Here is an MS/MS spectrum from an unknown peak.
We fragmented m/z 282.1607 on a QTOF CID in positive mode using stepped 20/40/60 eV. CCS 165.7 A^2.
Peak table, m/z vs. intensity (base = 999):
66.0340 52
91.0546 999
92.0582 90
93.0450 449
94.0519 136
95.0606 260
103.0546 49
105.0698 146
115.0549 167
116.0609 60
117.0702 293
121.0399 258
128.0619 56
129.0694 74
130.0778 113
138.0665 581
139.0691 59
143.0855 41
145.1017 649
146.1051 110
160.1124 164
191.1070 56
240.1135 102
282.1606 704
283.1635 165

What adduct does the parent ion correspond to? [M+H]+
Neutral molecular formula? C17H19N3O
Structure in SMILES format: Cc1cnc(C(=O)NC(Cc2ccccc2)C2CC2)cn1
